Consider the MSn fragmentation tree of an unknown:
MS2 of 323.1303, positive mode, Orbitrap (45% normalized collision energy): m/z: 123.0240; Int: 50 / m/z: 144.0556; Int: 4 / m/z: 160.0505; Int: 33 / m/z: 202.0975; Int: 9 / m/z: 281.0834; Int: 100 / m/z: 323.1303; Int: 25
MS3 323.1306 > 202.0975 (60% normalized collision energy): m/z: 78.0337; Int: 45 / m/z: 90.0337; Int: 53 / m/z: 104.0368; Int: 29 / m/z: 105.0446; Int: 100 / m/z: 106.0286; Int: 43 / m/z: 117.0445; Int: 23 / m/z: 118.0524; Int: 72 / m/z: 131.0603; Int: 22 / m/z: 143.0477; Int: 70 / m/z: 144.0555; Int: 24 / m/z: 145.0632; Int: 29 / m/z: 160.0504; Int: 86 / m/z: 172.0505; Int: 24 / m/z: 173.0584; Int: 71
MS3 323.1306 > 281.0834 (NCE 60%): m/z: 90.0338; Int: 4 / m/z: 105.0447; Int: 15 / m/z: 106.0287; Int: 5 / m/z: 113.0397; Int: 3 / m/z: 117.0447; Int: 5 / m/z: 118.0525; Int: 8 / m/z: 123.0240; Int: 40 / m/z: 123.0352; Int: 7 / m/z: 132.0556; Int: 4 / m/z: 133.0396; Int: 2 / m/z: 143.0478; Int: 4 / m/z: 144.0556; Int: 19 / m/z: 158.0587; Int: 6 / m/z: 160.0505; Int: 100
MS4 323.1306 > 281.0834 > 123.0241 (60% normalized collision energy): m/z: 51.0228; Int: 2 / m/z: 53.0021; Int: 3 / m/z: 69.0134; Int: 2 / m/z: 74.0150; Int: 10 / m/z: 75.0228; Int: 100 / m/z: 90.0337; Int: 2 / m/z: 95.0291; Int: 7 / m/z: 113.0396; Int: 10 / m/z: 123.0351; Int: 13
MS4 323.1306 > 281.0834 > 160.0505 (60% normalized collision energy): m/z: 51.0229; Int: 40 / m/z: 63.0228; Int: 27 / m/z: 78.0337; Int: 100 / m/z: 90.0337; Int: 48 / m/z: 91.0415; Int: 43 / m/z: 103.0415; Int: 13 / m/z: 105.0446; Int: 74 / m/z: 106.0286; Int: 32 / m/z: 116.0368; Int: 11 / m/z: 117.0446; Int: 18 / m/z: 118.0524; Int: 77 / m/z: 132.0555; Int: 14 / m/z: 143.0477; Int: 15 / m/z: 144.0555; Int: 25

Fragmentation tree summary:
C18H16FN4O+ -(C3H6)-> C15H10FN4O+
Question: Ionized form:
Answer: [M+H]+
Question: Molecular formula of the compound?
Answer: C18H15FN4O
Question: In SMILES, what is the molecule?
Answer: CCCn1cnc2ccc(-c3noc(-c4ccccc4F)n3)cc21
Question: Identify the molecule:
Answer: 6-[5-(2-FLUOROPHENYL)-1,2,4-OXADIAZOL-3-YL]-1-PROPYL-1H-1,3-BENZODIAZOLE
